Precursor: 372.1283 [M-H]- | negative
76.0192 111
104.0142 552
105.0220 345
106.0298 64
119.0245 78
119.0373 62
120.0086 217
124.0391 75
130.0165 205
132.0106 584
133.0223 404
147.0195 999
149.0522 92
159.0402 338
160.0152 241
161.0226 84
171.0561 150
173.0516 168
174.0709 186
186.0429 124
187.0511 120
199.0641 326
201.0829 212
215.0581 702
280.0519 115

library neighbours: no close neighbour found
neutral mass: 373.1350
candidate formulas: C18H17F2N5O2 (+1.5 ppm), C20H23NO4S (+2.1 ppm), C20H24ClN3S (-6.4 ppm), C13H15F4N9 (-8.2 ppm); 89 CHNOPSFCl formulas within 10 ppm
formula: C18H17F2N5O2
smiles: COc1cc2[nH]nnc2cc1C(=O)NC1CCN(c2c(F)cccc2F)C1
instrument: Bruker timsTOF Pro 2
collision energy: 60 eV
ccs: 193.7
